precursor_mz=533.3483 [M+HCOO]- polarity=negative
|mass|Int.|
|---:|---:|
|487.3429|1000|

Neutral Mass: 488.3502
Candidate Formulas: C30H48O5 (-0.2 ppm), C28H50F2O2S (+0.3 ppm), C20H46F2N6O5 (+0.7 ppm), C21H42F2N10O (-2.1 ppm), C25H49ClF4N2 (-4.0 ppm); 24 CHNOPSFCl formulas within 5 ppm
Formula: C30H48O5
Precursor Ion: C31H49O7-
Fragments: 487.3429 C30H47O5-
Np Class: Terpenoids > Triterpenoids > Oleanane triterpenoids
Smiles: CC1(C)CCC2(C(=O)O)CCC3(C)C(=CCC4C5(C)CC(O)C(O)C(C)(CO)C5CCC43C)C2C1
Reported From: Terminalia arjuna, Terminalia alata and 35 more
Instrument: Orbitrap ID-X
Collision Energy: NCE 20
